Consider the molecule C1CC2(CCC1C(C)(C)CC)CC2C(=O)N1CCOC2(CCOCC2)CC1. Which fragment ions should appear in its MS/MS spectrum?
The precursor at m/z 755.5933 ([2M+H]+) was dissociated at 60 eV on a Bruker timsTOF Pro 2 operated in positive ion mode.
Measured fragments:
119.084 21 C9H11+
163.149 16 C12H19+
172.131 66
173.140 14
189.164 32 C14H21+
207.174 15 C14H23O+
280.228 42 C17H30NO2+
360.286 20
378.299 100 C23H40NO3+
